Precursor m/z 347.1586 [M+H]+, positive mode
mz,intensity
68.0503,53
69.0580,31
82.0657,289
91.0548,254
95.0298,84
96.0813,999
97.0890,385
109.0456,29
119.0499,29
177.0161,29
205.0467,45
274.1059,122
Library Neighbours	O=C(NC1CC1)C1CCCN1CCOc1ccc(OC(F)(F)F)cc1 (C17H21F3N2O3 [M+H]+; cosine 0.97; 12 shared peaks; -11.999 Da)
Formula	C16H21F3N2O3
Precursor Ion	C16H22F3N2O3+
Smiles	c1cc(OCCN2CCCC2C(=O)N(C)C)ccc1OC(F)(F)F
Instrument	Bruker timsTOF Pro 2
Collision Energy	60 eV
Ccs	176.8
